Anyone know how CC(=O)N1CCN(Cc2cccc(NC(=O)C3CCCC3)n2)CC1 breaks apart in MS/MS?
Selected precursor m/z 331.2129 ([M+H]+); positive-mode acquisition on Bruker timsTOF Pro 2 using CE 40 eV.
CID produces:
69.0701 189
80.0494 88
86.0600 87
95.0606 91
99.0919 107
107.0606 526
109.0764 220
112.0761 254
150.1032 323
175.1236 94
192.1147 166
193.1456 999
203.1185 139
217.1452 179
235.1562 538
246.1605 113
271.1920 94
289.2030 489
313.2035 81
